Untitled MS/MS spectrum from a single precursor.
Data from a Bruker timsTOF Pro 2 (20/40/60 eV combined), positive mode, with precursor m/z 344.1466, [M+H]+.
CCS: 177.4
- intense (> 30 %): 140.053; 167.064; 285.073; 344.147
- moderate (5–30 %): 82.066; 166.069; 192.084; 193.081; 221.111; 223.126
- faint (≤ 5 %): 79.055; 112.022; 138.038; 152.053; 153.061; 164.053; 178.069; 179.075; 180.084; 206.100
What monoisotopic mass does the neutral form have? 343.1388
Composition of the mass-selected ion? C15H26N3O2S2+
Main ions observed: 285.073 C12H17N2O2S2+, 221.111 C12H17N2S+, 167.064 C8H11N2S+, 166.069 C9H12NS+, 140.053 C7H10NS+
Annotate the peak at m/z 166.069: C9H12NS+
Neutral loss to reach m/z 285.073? C3H9N
What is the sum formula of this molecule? C15H25N3O2S2
Total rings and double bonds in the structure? 5
Detected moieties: sulfonamide; piperidine; thiazole
Resolved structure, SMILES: CC(C)NS(=O)(=O)N1CCC(c2nc3c(s2)CCCC3)CC1
Structure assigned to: N-(propan-2-yl)-4-(4,5,6,7-tetrahydro-1,3-benzothiazol-2-yl)piperidine-1-sulfonamide
